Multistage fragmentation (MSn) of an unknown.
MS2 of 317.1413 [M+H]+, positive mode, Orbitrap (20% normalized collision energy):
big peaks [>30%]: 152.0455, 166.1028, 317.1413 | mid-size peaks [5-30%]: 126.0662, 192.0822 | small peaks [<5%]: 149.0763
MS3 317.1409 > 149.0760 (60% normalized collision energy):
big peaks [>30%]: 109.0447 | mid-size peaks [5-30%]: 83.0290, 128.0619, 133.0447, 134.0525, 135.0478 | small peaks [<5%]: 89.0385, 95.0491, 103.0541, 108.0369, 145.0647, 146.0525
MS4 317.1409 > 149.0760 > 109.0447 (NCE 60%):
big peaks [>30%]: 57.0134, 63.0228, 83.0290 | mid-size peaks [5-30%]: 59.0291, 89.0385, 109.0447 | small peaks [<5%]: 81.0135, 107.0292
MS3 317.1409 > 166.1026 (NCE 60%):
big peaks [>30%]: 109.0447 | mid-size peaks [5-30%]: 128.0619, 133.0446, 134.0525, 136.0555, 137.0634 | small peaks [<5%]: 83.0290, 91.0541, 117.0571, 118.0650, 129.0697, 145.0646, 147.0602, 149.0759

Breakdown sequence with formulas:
C16H18FN4O2+ -(C6H8N4O2)-> C10H10F+ -(C3H4)-> C7H6F+
C16H18FN4O2+ -(C6H5N3O2)-> C10H13FN+
Formula	C16H17FN4O2
Smiles	COc1cc(NC(=O)N2CCc3cccc(F)c3C2C)ncn1
